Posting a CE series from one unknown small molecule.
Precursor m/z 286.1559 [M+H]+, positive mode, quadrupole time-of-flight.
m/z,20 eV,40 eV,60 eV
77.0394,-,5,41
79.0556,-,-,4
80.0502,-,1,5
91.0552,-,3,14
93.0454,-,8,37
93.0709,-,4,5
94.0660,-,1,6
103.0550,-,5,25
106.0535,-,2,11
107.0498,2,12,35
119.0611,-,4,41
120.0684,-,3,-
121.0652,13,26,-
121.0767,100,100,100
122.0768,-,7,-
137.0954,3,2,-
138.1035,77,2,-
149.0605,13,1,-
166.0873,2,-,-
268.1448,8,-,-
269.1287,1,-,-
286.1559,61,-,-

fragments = 149.0605 C9H9O2+, 138.1035 C7H12N3+, 121.0767 C7H9N2+, 121.0652 C8H9O+, 119.0611 C7H7N2+, 107.0498 C7H7O+, 106.0535 C6H6N2+, 103.0550 C8H7+
formula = C16H19N3O2
smiles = Cc1nccnc1C(C)NC(=O)CCc1cccc(O)c1
name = 3-(3-hydroxyphenyl)-N-[(1R)-1-(3-methylpyrazin-2-yl)ethyl]propanamide
